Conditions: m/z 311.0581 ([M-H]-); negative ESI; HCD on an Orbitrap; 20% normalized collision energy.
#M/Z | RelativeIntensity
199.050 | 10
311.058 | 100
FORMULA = C17H13ClN2O2
SMILES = O=C(NCc1cncc(-c2ccco2)c1)c1cccc(Cl)c1
